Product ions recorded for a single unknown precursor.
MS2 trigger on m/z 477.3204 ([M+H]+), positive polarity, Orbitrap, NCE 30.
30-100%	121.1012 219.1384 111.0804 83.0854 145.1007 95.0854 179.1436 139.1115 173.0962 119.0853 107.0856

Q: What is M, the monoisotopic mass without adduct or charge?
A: 476.3138
Q: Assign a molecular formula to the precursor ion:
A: C28H45O6+
Q: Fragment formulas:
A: 219.1384 C14H19O2+, 179.1436 C12H19O+, 145.1007 C11H13+, 139.1115 C9H15O+, 121.1012 C9H13+, 111.0804 C7H11O+, 95.0854 C7H11+, 83.0854 C6H11+
Q: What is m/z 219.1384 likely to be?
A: C14H19O2+
Q: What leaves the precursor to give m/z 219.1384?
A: C14H26O4
Q: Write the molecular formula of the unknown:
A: C28H44O6
Q: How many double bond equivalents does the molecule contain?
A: 7
Q: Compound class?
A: Bile acids, alcohols and derivatives
Q: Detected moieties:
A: ketone; alcohol; steroid-type tetracycle
Q: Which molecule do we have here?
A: Ergosta-7,24(28)-dien-6-one, 2,3,14,20,22-pentahydroxy-, (2beta,3beta,5beta,22R)-
Q: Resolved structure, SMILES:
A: C=C(CC(O)C(C)(O)C1CCC2(O)C3=CC(=O)C4CC(O)C(O)CC4(C)C3CCC12C)C(C)C
Q: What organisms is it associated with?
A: Polyporus umbellatus
